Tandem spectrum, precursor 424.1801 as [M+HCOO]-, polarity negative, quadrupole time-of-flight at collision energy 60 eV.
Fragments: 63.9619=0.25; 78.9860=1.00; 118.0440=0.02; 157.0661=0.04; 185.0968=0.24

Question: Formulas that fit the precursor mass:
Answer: C20H29NO4S (+0.4 ppm), C13H29N7O2S2 (-1.4 ppm), C19H32Cl2FNO (-6.9 ppm), C10H24F3N7O5 (+7.4 ppm); 62 CHNOPSFCl formulas within 10 ppm
Question: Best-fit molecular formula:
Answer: C20H29NO4S
Question: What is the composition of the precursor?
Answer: C21H30NO6S-
Question: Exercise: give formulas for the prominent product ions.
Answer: 185.0968 C13H13O-; 157.0661 C11H9O-; 78.9860 CH3O2S-; 63.9619 O2S-
Question: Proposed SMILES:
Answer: C(=O)(NC(C)CCS(C)(=O)=O)C1(c2ccc(OC)cc2)CC2(CCC2)C1
